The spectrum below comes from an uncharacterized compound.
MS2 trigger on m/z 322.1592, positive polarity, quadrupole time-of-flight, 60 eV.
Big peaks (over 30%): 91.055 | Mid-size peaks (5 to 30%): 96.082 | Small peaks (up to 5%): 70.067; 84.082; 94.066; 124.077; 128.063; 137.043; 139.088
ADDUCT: [M+H]+
NEUTRAL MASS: 321.1511
FORMULA: C16H23N3O2S
RDBE: 7
GROUPS: amide, tertiary amine, thioether, benzene ring, piperidine
SMILES: NC(=O)CN1CCC(NC(=O)CSCc2ccccc2)CC1
NAME: 2-(benzylsulfanyl)-N-[1-(carbamoylmethyl)piperidin-4-yl]acetamide
